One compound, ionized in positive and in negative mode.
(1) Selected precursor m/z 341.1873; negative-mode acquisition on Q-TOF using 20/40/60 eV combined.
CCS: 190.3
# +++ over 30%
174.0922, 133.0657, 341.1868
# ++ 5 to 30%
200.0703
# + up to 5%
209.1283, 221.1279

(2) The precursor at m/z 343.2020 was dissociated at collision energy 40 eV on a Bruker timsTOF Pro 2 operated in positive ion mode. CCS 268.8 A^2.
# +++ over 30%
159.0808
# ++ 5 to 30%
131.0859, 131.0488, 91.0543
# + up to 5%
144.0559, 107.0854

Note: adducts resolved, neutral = 342.1946 from 341.1873 as [M-H]-; 342.1947 from 343.2020 as [M+H]+.
1. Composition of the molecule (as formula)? C20H26N2O3
2. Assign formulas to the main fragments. from the [M+H]+ precursor, 159.0808 C11H11O+, 131.0859 C10H11+, 131.0488 C9H7O+, 91.0543 C7H7+
3. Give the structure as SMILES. c1cccc2c(C)c(C(C)NC(=O)NC3CCCC4OCCC34)oc12
4. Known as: 1-[(1S)-1-(3-methyl-1-benzofuran-2-yl)ethyl]-3-(octahydro-1-benzofuran-4-yl)urea
